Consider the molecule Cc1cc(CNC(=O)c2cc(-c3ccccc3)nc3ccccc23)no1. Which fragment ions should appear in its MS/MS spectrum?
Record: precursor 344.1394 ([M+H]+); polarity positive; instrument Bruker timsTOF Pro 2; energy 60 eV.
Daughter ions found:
over 30%: m/z 204.0815 / 205.0886
5 to 30%: m/z 231.0923
up to 5%: m/z 128.0496 / 203.0727 / 244.0997 / 261.1026
Ion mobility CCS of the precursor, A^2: 186.6
